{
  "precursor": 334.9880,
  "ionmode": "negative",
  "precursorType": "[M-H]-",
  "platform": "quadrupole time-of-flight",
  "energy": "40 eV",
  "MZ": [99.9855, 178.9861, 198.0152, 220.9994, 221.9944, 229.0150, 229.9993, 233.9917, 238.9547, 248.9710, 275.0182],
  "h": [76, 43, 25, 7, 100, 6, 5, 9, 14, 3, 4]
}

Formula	C12H8ClF3N2O2S
Fragments	221.9944 C8H4ClF3NO-, 99.9855 C3H2NOS-
Smiles	c1(=O)[nH]c(CNC(=O)c2cc(Cl)cc(C(F)(F)F)c2)cs1
